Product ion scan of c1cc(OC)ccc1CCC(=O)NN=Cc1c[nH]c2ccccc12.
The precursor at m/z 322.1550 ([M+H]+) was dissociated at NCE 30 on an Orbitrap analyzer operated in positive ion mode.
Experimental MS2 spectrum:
big peaks, > 30 %: 160.0869 [C9H10N3+]; 143.0603 [C9H7N2+]; 121.0647 [C8H9O+]
mid-size peaks, 5–30 %: 322.1550 [C19H20N3O2+]
small peaks, ≤ 5 %: 136.0756 [C8H10NO+]; 118.0650 [C8H8N+]
